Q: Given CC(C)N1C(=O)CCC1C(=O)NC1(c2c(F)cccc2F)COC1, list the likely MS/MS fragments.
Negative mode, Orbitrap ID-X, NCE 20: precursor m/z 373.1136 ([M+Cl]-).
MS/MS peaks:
large: 149.0713 [C8H9N2O-] / 165.0351 / 287.1194 [C16H16FN2O2-] / 317.1313 [C17H18FN2O3-] / 327.1076
